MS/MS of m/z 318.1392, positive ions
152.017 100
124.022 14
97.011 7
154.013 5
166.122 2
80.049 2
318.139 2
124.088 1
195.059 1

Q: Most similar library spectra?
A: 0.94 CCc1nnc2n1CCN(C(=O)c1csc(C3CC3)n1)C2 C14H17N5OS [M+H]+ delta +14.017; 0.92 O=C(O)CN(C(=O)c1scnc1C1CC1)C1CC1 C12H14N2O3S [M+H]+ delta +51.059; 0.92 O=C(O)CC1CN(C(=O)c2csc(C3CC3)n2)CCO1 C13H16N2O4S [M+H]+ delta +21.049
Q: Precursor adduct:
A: [M+H]+
Q: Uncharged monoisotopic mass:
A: 317.1310
Q: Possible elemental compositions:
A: C15H19N5OS (+2.8 ppm), C7H15F4N9O (-5.2 ppm), C14H23NO5S (+7.0 ppm), C7H18ClF2N9O (+8.9 ppm); 39 CHNOPSFCl formulas within 10 ppm
Q: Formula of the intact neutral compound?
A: C15H19N5OS
Q: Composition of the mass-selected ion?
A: C15H20N5OS+
Q: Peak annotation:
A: 152.017 C7H6NOS+; 124.022 C6H6NS+
Q: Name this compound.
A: 2-cyclopropyl-4-[3-(propan-2-yl)-5H,6H,7H,8H-[1,2,4]triazolo[4,3-a]pyrazine-7-carbonyl]-1,3-thiazole
Q: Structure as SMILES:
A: CC(C)c1nnc2n1CCN(C(=O)c1csc(C3CC3)n1)C2
Q: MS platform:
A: Bruker timsTOF Pro 2
Q: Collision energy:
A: 40 eV
Q: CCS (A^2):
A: 179.6
